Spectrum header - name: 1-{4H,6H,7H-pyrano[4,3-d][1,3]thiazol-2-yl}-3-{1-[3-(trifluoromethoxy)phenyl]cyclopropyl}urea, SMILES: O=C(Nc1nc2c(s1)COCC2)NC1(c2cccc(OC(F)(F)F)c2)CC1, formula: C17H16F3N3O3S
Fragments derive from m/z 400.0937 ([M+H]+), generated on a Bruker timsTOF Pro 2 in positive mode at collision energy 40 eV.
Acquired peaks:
{115.055[3][C9H7+] 127.033[80][C5H7N2S+] 153.012[12][C6H5N2OS+] 157.043[100][C6H9N2OS+] 183.023[22][C7H7N2O2S+] 201.053[3][C10H8F3O+] 218.079[14][C10H11F3NO+] 244.059[3]}
Ion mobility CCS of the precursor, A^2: 187.5
